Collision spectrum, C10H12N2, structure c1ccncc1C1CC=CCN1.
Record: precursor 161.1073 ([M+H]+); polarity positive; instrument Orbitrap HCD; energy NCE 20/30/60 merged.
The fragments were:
65.0384 5 C5H5+
80.0493 7 C5H6N+
91.0541 11 C7H7+
92.0493 9 C6H6N+
93.0571 2 C6H7N+
107.0602 25 C6H7N2+
115.0541 12 C9H7+
117.0572 13 C8H7N+
117.0697 4 C9H9+
118.0650 5 C8H8N+
129.0573 3 C9H7N+
142.0652 7
143.0730 23 C10H9N+
144.0808 100 C10H10N+
161.1075 27 C10H13N2+
